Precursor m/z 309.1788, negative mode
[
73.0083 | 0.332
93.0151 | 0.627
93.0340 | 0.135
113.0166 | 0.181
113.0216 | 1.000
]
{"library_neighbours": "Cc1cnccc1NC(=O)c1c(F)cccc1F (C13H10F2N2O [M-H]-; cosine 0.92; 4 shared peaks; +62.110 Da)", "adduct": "[M-H]-", "neutral_mass": "310.1857", "formula": "C17H24F2N2O", "smiles": "CC(NC(=O)C(N)CC1CCCCC1)c1ccc(F)c(F)c1", "instrument": "Bruker timsTOF Pro 2", "collision_energy": "60 eV", "ccs": "175.0"}
